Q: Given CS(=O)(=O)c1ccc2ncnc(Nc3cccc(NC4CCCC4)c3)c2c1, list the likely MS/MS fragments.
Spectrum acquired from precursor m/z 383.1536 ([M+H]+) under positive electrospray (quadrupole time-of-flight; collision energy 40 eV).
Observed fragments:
[peak_mz 145.0764, h 2, id C9H9N2+; peak_mz 146.0721, h 2, id C8H8N3+; peak_mz 219.0797, h 4; peak_mz 220.0858, h 2, id C14H10N3+; peak_mz 235.0549, h 2; peak_mz 235.0981, h 26, id C14H11N4+; peak_mz 236.1058, h 51; peak_mz 250.1206, h 4; peak_mz 263.1292, h 26, id C16H15N4+; peak_mz 275.1285, h 2, id C17H15N4+; peak_mz 298.0649, h 6, id C15H12N3O2S+; peak_mz 303.1608, h 13, id C19H19N4+; peak_mz 314.0826, h 4, id C15H14N4O2S+; peak_mz 315.0907, h 100, id C15H15N4O2S+; peak_mz 317.0898, h 7; peak_mz 383.1539, h 98, id C20H23N4O2S+]
CCS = 192.2
